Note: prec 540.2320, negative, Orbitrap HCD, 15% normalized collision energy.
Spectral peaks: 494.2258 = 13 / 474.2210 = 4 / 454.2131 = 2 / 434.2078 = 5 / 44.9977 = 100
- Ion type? [M+HCOO]-
- Which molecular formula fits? C25H32F3N3O4
- Structure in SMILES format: CC(Cc1cc2c(c(C(N)=O)c1)N(CCCO)CC2)NCCOc1ccccc1OCC(F)(F)F
- What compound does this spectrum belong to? Silodosin
